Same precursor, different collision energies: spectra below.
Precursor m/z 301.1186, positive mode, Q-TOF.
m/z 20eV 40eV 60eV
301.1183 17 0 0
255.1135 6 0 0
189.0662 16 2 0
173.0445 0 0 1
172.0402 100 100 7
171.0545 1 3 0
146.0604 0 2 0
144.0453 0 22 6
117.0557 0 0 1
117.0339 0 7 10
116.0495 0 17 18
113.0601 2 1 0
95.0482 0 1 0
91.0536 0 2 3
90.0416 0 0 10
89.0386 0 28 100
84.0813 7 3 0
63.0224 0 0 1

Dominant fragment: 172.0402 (C10H6NO2+) at low energy, 89.0386 (C7H5+) at high energy.
adduct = [M+H]+
fragments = 189.0662 C10H9N2O2+, 172.0402 C10H6NO2+, 144.0453 C9H6NO+, 116.0495 C8H6N+, 89.0386 C7H5+
formula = C16H16N2O4
smiles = CC(NC(=O)c1ccc(-c2cnco2)cc1)(C(=O)O)C1CC1
name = 2-cyclopropyl-2-{[4-(1,3-oxazol-5-yl)phenyl]formamido}propanoic acid
